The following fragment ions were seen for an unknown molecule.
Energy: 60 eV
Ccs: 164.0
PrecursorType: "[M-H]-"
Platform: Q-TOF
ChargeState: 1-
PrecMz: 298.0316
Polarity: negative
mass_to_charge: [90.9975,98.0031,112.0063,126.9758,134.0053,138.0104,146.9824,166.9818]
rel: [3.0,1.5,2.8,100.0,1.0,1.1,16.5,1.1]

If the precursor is [M-H]-, then M = 298.0316 + 1.0073 = 299.0389 Da.
formula_candidates=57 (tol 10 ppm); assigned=C11H8ClF2N5O; error=+1.1 ppm; rdbe=9
Main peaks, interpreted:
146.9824 C6H2ClF2-, loss of C5H5N5O
126.9758 C6HClF-, loss of C5H6FN5O
Annotation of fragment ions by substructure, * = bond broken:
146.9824 *c1cc(F)c(Cl)cc1F
Structure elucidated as n1nnc(C2(NC(=O)c3cc(F)c(Cl)cc3F)CC2)[nH]1; its formula is C11H8ClF2N5O.
Closely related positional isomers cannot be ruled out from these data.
